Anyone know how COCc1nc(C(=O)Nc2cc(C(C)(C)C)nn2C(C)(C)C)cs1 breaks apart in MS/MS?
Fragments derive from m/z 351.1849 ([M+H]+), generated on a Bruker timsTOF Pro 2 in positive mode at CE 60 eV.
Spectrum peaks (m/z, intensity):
DOMINANT (>30%): 156.0119
INTERMEDIATE (5-30%): 98.0061 221.0495 246.0939 261.0811 262.0878 277.1119
Collision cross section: 190.8
